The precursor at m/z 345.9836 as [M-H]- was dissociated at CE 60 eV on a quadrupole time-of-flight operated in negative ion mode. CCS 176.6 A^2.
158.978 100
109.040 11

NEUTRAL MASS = 346.9898
FORMULA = C12H11Cl2N3O3S
FRAGMENTS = 109.040 C5H5N2O-
SMILES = O=S(=O)(Cc1ccc(Cl)c(Cl)c1)Nc1noc(C2CC2)n1
NAME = N-(5-cyclopropyl-1,2,4-oxadiazol-3-yl)-1-(3,4-dichlorophenyl)methanesulfonamide
